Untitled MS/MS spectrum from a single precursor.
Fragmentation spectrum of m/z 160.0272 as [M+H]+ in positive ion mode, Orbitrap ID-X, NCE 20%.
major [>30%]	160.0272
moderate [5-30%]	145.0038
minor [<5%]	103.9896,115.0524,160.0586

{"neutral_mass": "159.0199", "precursor_ion": "C5H7ClN3O+", "fragments": "145.0038 C4H4ClN3O+", "neutral_losses": "CH3 (a methyl radical) to 145.0038", "formula": "C5H6ClN3O", "rdbe": "4", "groups": "methoxy, aryl chloride", "smiles": "COc1cc(Cl)nnc1N", "name": "6-Chloro-4-methoxypyridazin-3-amine"}
